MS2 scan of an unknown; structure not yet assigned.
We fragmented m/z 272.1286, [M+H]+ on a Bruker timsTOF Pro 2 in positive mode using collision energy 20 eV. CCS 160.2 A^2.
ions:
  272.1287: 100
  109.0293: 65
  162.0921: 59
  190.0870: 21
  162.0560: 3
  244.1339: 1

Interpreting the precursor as [M+H]+ gives M = 272.1286 - 1.0073, i.e. 271.1213 Da.
For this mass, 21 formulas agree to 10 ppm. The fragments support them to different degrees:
C16H17NO3 +1.8 ppm, 100%
C11H18ClN5O +4.9 ppm, 100%
C10H18N5O2P +5.6 ppm, 100%
Equal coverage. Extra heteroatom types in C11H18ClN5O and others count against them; C16H17NO3 stands (+1.8 ppm, RDBE 9).
With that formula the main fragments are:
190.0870 C11H12NO2+, loss of C5H6O
162.0921 C10H12NO+, loss of C6H6O2
162.0560 C9H8NO2+, loss of C7H10O
109.0293 C6H5O2+, loss of C10H13NO
The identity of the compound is o1ccc(C)c1C(=O)N1CCCc2cc(OC)ccc21, formula C16H17NO3.
